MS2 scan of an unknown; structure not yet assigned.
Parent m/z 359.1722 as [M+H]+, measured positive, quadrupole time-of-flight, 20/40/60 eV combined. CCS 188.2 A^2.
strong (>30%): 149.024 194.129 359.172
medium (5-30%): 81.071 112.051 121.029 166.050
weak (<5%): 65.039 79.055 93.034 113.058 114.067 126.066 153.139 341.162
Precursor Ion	C18H23N4O4+
Formula	C18H22N4O4
Rdbe	10
Smiles	Cn1c(CC2CCCCC2NC(=O)c2cccc3c2OCO3)n[nH]c1=O
